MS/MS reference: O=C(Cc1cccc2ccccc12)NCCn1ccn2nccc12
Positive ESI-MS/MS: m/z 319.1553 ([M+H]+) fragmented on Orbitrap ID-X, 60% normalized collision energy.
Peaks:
44.0493 : 0.042 C2H6N+, 81.0444 : 0.093, 108.0553 : 0.210 C5H6N3+, 122.0710 : 0.149 C6H8N3+, 141.0696 : 1.000 C11H9+, 151.0976 : 0.047 C7H11N4+, 212.1071 : 0.139 C14H14NO+
